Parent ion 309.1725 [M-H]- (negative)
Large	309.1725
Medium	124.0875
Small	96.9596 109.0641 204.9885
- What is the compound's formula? C18H22N4O
- Note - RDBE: 10
- Elucidated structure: CCc1cc(NC(=O)C(C)c2cn(C)c3ccccc23)n(C)n1
- Which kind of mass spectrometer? Orbitrap ID-X
- Energy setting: merged NCE 20/45/60
